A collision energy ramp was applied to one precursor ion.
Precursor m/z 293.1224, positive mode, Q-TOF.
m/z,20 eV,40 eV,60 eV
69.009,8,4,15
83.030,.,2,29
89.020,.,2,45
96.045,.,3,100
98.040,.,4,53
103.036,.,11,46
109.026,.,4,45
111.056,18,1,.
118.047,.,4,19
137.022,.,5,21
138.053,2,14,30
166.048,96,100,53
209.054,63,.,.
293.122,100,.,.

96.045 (C5H6NO+) becomes the base peak at high energy, while 293.122 (C11H16F3N4O2+) holds that role at low energy.
Q: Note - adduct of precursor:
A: [M+H]+
Q: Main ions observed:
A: 166.048 C6H7F3NO+, 138.053 C5H7F3N+, 137.022 C5H4F3O+, 118.047 C5H6F2N+, 111.056 C5H7N2O+, 109.026 C4H4F3+, 103.036 C5H5F2+, 96.045 C5H6NO+
Q: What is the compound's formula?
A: C11H15F3N4O2
Q: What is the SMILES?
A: CC(C)c1noc(N2CC(C(N)=O)C(C(F)(F)F)C2)n1
